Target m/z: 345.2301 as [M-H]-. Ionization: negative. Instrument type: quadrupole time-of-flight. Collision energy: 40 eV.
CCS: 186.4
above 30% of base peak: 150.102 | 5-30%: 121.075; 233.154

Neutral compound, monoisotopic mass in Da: 346.2369. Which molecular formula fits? C19H30N4O2. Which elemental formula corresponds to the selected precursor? C19H29N4O2-. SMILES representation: O=C(C1CCOC1CC1CCNCC1)N1CCC(c2ncc[nH]2)CC1.
